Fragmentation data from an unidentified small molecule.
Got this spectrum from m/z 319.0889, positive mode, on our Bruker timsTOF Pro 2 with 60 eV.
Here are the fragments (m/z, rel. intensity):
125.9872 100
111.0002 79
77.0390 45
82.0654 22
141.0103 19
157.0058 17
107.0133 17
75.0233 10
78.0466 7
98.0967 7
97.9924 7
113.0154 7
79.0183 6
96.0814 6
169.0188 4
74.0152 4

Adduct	[M+H]+
Neutral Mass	318.0805
Precursor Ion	C13H20ClN2O3S+
Fragments	125.9872 C6H3ClO+, 111.0002 C6H4Cl+, 77.0390 C6H5+
Diagnostic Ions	77.0390 = phenyl
Formula	C13H19ClN2O3S
Rdbe	5
Groups	methoxy, secondary amine, sulfonamide, benzene ring, piperidine, aryl chloride
Smiles	COc1ccc(S(=O)(=O)NCC2CCCNC2)cc1Cl
